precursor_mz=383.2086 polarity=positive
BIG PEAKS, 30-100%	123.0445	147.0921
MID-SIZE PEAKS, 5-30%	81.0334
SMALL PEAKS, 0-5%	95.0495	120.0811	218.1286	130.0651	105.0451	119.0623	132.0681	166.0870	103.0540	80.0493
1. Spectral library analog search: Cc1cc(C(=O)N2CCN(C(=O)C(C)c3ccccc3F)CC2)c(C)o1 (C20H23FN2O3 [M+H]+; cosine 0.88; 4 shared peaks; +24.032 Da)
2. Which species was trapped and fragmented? [M+H]+
3. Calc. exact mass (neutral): 382.2005
4. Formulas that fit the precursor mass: C18H27FN4O4 (-0.8 ppm), C21H26N4O3 (+2.2 ppm), C13H30N6O5S (+3.9 ppm), C11H30N10OS2 (-8.4 ppm); 62 CHNOPSFCl formulas within 10 ppm
5. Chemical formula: C21H26N4O3
6. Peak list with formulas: 147.0921 C9H11N2+, 123.0445 C7H7O2+, 120.0811 C8H10N+, 95.0495 C6H7O+, 81.0334 C5H5O+
7. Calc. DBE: 11
8. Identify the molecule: 1-(2,5-dimethylfuran-3-carbonyl)-4-[4-(pyrrolidin-1-yl)pyridine-2-carbonyl]piperazine
9. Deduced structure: Cc1cc(C(=O)N2CCN(C(=O)c3cc(N4CCCC4)ccn3)CC2)c(C)o1
10. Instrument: Bruker timsTOF Pro 2
11. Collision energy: 60 eV
12. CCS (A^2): 196.1
